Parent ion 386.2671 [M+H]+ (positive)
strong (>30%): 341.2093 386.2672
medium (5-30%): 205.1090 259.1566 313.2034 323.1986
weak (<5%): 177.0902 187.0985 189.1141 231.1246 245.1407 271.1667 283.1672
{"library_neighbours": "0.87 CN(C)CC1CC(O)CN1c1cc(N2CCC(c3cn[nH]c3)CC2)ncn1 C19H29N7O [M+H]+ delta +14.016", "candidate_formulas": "C20H31N7O (+2.1 ppm), C16H36FN3O6 (+2.6 ppm), C13H36N7O4P (+8.3 ppm); 27 CHNOPSFCl formulas within 10 ppm", "formula": "C20H31N7O", "fragments": "341.2093 C18H25N6O+; 323.1986 C18H23N6+; 283.1672 C15H19N6+; 259.1566 C14H19N4O+; 231.1246 C12H15N4O+; 205.1090 C10H13N4O+; 189.1141 C10H13N4+", "neutral_losses": "C2H7N (dimethylamine or ethylamine) to 341.2093", "smiles": "CN(C)CC1CC(O)CN1c1cc(N2CCC(Cc3ccn[nH]3)CC2)ncn1", "instrument": "Bruker timsTOF Pro 2", "collision_energy": "stepped 20/40/60 eV", "ccs": "205.1"}
